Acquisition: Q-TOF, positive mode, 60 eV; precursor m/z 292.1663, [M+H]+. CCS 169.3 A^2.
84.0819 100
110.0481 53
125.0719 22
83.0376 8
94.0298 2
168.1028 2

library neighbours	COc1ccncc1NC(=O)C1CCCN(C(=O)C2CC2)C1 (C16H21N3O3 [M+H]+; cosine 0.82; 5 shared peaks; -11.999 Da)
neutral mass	291.1583
formula	C15H21N3O3
smiles	CCC(=O)N1CCCCC1C(=O)Nc1cnccc1OC
